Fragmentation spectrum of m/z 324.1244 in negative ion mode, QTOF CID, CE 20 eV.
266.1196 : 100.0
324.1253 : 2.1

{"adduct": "[M-H]-", "formula": "C19H19NO4", "groups": "carboxylic acid, amide, benzene ring", "smiles": "c12cccc(C)c1CCCN2C(=O)c1ccc(OCC(=O)O)cc1"}
